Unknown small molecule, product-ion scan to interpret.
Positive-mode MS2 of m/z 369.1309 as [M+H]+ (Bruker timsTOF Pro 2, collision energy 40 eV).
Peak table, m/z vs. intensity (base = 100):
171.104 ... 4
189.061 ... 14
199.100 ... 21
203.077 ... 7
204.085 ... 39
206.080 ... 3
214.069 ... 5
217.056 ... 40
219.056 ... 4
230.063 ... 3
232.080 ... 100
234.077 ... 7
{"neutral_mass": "368.1228", "formula": "C17H24N2O3S2", "rdbe": "7", "groups": "amide, thiophene", "smiles": "Cc1sc(-n2c(C)ccc2C)c(C(=O)NCCCS(C)(=O)=O)c1C"}
